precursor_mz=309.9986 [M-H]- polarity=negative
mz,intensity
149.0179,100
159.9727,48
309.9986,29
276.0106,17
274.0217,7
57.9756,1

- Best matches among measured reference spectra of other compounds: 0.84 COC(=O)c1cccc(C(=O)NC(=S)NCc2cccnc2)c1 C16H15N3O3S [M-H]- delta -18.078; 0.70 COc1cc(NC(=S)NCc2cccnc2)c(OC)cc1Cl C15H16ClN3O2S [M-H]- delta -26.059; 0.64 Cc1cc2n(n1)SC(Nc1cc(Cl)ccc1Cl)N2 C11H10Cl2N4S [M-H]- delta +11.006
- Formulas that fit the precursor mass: C9H6N5O6P (+1.0 ppm), C10H5F4NO6 (+1.9 ppm), C13H11Cl2N3S (+2.6 ppm), C11H7ClFN5OS (+4.8 ppm); 35 CHNOPSFCl formulas within 5 ppm
- Proposed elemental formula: C13H11Cl2N3S
- Calculated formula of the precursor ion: C13H10Cl2N3S-
- Give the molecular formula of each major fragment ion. 274.0217 C13H9ClN3S-; 159.9727 C6H4Cl2N-; 149.0179 C7H5N2S-
- 2D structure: c1cnccc1CNC(=S)Nc1ccc(Cl)cc1Cl
- Instrument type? Orbitrap ID-X
- Which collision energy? NCE 15
